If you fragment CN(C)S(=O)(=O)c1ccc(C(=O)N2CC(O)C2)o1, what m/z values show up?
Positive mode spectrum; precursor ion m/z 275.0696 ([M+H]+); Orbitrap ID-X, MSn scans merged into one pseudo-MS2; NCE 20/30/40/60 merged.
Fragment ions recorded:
+++, 30-100%: 275.0700 [C10H15N2O5S+], 82.0650, 110.0600 [C6H8NO+], 202.0170 [C7H8NO4S+]. ++, 5-30%: 138.0550 [C7H8NO2+], 44.0495 [C2H6N+], 95.0126 [C5H3O2+], 174.9696.
